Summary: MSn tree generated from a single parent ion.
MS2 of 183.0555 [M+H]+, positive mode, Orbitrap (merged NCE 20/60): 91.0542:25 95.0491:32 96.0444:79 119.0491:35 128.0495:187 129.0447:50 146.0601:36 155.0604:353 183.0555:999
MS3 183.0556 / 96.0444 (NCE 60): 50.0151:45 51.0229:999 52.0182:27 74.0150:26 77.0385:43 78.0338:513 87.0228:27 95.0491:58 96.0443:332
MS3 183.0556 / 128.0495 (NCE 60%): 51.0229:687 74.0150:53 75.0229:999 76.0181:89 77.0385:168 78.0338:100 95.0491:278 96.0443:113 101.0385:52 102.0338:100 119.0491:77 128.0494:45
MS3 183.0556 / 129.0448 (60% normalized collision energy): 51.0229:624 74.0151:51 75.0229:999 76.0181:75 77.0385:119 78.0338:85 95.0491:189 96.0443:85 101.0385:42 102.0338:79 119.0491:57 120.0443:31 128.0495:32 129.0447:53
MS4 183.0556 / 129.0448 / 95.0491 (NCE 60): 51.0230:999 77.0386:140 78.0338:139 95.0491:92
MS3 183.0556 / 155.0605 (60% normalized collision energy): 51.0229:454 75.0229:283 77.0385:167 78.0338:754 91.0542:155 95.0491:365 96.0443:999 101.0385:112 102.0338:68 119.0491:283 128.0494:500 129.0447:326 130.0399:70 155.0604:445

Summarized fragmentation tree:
C11H7N2O+, minus C2HNO gives C9H6N+
C11H7N2O+, minus C3H2O gives C8H5N2+
C11H7N2O+, minus CO gives C10H7N2+
Q: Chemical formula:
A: C11H6N2O
Q: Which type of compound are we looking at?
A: Carbonyl compounds
Q: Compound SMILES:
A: O=C1c2ncccc2-c2cccnc21
Q: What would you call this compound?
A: 1,8-Diazafluoren-9-one
